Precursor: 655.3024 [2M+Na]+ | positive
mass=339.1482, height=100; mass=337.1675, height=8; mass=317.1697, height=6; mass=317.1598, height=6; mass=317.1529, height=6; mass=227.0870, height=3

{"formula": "C13H24N4O3S", "name": "2-[(3-tert-butyl-1H-1,2,4-triazol-5-yl)sulfonyl]-N-(2-methylpropyl)propanamide", "smiles": "CC(C)CNC(=O)C(C)S(=O)(=O)c1nc(C(C)(C)C)n[nH]1", "instrument": "Bruker timsTOF Pro 2", "collision_energy": "20 eV", "ccs": "250.3"}
